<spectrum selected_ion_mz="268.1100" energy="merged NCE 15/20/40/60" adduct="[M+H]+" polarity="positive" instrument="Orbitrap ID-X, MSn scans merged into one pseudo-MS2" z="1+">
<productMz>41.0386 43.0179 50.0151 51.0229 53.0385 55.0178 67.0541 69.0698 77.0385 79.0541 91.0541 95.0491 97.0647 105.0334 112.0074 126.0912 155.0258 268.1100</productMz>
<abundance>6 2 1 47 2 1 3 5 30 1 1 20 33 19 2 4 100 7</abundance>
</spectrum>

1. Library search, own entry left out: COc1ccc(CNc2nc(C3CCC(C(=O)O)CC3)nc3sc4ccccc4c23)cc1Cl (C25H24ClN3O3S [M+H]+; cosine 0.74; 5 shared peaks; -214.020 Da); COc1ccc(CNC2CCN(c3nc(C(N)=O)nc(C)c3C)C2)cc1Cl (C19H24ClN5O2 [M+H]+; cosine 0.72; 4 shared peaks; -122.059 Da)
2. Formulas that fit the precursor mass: C14H18ClNO2 (+0.4 ppm), C12H14FN3O3 (+3.0 ppm), C10H19FNO4P (-3.2 ppm), C8H13N9S (+4.7 ppm); 10 CHNOPSFCl formulas within 5 ppm
3. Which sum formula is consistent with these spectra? C14H18ClNO2
4. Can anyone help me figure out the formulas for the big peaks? 155.0258 C8H8ClO+; 97.0647 C6H9O+; 51.0229 C4H3+
5. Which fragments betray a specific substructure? 77.0385 = phenyl
6. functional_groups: amide, methoxy, benzene ring, aryl chloride
7. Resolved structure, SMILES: COc1ccc(CNC(=O)C2CC2(C)C)cc1Cl
